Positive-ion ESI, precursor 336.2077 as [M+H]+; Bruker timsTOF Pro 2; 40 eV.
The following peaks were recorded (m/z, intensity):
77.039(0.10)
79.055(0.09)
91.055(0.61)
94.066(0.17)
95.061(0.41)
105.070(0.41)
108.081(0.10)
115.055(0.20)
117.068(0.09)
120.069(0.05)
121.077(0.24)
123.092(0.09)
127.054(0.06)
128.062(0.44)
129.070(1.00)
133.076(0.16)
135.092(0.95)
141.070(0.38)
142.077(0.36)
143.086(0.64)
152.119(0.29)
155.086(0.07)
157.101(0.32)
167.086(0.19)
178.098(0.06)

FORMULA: C21H25N3O
SMILES: Cn1cc(CC2CN(C(=O)C3C4CCC3(c3ccccc3)C4)C2)cn1
